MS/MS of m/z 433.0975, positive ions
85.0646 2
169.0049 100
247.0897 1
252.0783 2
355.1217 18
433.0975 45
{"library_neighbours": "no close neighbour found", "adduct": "[M+H]+", "formula": "C21H21ClN2O4S", "fragments": "169.0049 C8H6ClO2+", "rdbe": "12", "smiles": "Clc1ccc(OC)c(C(=O)N(CC2CCCO2)c2nc3c(OC)cccc3s2)c1", "instrument": "Orbitrap ID-X", "collision_energy": "20% (normalized)"}
